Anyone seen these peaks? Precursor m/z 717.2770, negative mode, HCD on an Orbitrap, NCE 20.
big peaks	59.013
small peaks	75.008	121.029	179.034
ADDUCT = [M+HCOO]-
FORMULA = C35H44O13
PRECURSOR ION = C36H45O15-
FRAGMENTS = 59.013 C2H3O2-
CLASS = Prenol lipids / Diterpenoids
NP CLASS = Terpenoids / Diterpenoids
SMILES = CC(=O)OC1C2(O)CC(C)C(OC(=O)c3ccccc3)C2C(OC(=O)CO)C2(OC(C)=O)CC3C(=O)C(C)(C)CC3C1(C)C2OC(C)=O
REPORTED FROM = Euphorbia paralias
